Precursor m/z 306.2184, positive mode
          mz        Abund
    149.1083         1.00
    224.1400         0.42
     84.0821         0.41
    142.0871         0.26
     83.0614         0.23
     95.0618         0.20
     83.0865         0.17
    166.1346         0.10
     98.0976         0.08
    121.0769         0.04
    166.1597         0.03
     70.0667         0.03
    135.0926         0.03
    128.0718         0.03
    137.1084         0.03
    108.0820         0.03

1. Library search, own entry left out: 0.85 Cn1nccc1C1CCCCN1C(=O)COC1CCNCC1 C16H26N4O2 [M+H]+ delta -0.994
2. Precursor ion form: [M+H]+
3. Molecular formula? C17H27N3O2
4. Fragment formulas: 224.1400 C11H18N3O2+, 149.1083 C9H13N2+, 142.0871 C7H12NO2+, 84.0821 C5H10N+, 83.0614 C4H7N2+
5. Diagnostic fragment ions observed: 84.0821 = tetrahydropyridinium (piperidine type)
6. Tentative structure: Cn1nccc1C1CCCCN1C(=O)COC1CCCCC1
7. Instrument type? Bruker timsTOF Pro 2
8. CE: 40 eV
9. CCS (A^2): 178.9
